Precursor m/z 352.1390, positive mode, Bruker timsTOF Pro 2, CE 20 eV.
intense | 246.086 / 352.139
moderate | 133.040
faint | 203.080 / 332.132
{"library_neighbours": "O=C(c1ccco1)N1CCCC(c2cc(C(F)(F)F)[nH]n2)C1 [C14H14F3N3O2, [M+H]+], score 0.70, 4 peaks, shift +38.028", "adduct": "[M+H]+", "formula": "C16H16F3N5O", "rdbe": "10", "smiles": "Cn1cc(C#N)cc1C(=O)N1CCCC(c2ncc(C(F)(F)F)[nH]2)C1", "name": "1-methyl-5-{3-[5-(trifluoromethyl)-1H-imidazol-2-yl]piperidine-1-carbonyl}-1H-pyrrole-3-carbonitrile"}
